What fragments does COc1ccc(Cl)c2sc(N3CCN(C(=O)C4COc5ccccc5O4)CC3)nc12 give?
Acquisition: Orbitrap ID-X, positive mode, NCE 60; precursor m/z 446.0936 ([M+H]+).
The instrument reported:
intense: 135.044 [C8H7O2+]; 241.020 [C10H10ClN2OS+]; 284.062 [C12H15ClN3OS+]. moderate: 55.018 [C3H3O+]; 70.065 [C4H8N+]; 79.054 [C6H7+]; 98.060 [C5H8NO+]; 107.049 [C7H7O+]; 124.075 [C7H10NO+]; 215.004 [C8H8ClN2OS+]; 225.996; 338.072 [C15H17ClN3O2S+].
